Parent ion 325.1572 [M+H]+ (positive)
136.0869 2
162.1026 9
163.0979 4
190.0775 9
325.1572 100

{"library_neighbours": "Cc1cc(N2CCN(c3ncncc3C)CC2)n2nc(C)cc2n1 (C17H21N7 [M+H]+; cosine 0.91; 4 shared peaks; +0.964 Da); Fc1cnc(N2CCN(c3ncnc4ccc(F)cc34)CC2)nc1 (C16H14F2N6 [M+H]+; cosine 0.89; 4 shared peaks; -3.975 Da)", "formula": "C17H17FN6", "fragments": "190.0775 C10H9FN3+, 163.0979 C8H11N4+, 162.1026 C9H12N3+", "groups": "benzene ring; piperazine; pyrimidine; aryl fluoride", "smiles": "Fc1ccc2c(N3CCN(c4nccc(C)n4)CC3)ncnc2c1", "instrument": "Orbitrap ID-X", "collision_energy": "NCE 20"}
